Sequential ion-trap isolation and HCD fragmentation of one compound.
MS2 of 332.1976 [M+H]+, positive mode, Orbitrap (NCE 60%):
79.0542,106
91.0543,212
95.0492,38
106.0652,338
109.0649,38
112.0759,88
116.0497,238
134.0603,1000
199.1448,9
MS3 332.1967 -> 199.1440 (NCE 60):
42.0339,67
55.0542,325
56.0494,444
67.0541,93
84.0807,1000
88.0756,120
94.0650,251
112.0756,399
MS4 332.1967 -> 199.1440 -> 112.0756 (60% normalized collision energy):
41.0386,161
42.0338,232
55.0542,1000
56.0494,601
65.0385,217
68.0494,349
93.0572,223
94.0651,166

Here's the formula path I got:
C18H26N3O3+ -(C8H7NO)-> C10H19N2O2+ -(C4H9NO)-> C6H10NO+
1. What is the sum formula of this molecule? C18H25N3O3
2. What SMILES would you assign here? c1(C(=O)N2CCC(C(=O)N3CCOCC3)CC2)ccccc1NC
